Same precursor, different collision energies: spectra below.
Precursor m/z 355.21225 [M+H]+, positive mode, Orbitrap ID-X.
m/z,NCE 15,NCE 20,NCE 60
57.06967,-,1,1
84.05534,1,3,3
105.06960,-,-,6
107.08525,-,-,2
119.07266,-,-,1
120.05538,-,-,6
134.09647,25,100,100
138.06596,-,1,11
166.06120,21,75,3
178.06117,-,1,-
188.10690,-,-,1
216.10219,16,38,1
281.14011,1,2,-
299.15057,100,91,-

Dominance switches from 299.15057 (C16H19N4O2+) to 134.09647 (C9H12N+) across the collision energy range.
Q: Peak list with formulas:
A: 299.15057 C16H19N4O2+, 216.10219 C13H14NO2+, 166.06120 C7H8N3O2+, 138.06596 C6H8N3O+, 134.09647 C9H12N+
Q: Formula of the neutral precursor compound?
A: C20H26N4O2
Q: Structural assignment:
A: Cc1cccc(N2CC(C(=O)Nc3ccnn3C(C)(C)C)CC2=O)c1C
